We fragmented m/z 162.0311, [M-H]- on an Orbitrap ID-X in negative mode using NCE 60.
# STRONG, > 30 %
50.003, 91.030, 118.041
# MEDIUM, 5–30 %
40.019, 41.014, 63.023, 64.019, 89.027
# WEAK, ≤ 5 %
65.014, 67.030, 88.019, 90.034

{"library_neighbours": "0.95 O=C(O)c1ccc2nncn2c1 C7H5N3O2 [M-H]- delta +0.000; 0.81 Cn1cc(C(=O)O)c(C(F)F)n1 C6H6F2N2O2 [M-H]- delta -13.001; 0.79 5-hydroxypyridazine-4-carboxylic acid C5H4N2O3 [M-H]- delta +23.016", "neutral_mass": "163.0382", "candidate_formulas": "C7H5N3O2 (+1.2 ppm)", "formula": "C7H5N3O2", "fragments": "118.041 C6H4N3-", "name": "[1,2,4]TRIAZOLO[4,3-A]PYRIDINE-5-CARBOXYLIC ACID", "smiles": "O=C(O)c1cccc2nncn12"}
